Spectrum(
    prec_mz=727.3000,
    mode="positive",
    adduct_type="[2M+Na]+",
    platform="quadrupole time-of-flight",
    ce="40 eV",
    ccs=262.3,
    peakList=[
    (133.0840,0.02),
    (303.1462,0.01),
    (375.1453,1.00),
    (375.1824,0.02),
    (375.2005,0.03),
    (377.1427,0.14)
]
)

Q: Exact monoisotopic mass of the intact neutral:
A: 352.1554
Q: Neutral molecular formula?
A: C18H25ClN2O3
Q: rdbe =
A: 7
Q: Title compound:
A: N-(8-chloro-2,3,4,5-tetrahydro-1-benzoxepin-5-yl)-2-methyl-2-(morpholin-4-yl)propanamide
Q: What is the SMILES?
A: C1COc2cc(Cl)ccc2C(NC(=O)C(C)(C)N2CCOCC2)C1
